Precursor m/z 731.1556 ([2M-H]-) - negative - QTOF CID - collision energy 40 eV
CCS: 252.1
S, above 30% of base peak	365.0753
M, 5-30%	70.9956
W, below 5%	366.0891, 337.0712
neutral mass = 366.0820
formula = C15H18N4O3S2
smiles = Cc1nnsc1C(=O)Nc1ccc(S(=O)(=O)N2CCCCC2)cc1
